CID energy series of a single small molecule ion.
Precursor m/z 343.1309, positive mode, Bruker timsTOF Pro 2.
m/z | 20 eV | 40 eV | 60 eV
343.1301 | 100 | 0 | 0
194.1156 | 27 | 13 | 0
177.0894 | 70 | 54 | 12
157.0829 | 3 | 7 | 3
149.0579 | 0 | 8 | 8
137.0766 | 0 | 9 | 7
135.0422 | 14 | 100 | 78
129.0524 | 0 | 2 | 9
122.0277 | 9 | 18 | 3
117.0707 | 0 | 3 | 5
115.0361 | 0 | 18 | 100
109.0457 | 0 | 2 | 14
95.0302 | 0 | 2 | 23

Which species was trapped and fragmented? [M+H]+. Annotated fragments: 194.1156 C9H15F3N+; 177.0894 C9H12F3+; 135.0422 C6H6F3+; 122.0277 C3H8NO2S+. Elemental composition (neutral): C13H21F3N2O3S. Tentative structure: C1CC2(NC(=O)C(C)NS(C)(=O)=O)CCC1(C(F)(F)F)CC2.
